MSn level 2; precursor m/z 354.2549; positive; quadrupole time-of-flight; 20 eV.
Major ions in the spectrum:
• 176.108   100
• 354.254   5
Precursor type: [M+H]+. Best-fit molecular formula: C22H31N3O. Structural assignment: CC(C)C(CNCc1ccccc1N1CCOCC1)Nc1ccccc1.
